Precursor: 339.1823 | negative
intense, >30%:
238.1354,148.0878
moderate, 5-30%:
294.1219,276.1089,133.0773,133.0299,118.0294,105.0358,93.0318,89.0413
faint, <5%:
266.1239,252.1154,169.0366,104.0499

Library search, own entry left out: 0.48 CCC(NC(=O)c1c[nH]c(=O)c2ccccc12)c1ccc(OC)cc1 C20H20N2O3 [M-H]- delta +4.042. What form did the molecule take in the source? [M-H]-. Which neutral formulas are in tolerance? C9H22F2N10O2 (+0.1 ppm), C19H24N4O2 (-1.0 ppm), C9H25FN10OS (-6.4 ppm), C18H29ClN2O2 (-6.4 ppm); 35 CHNOPSFCl formulas within 10 ppm. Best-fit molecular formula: C19H24N4O2. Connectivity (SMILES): CN(C)C(=O)COc1ccccc1CNc1ccnc(C2(C)CC2)n1. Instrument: Bruker timsTOF Pro 2. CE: 40 eV. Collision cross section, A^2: 186.7.
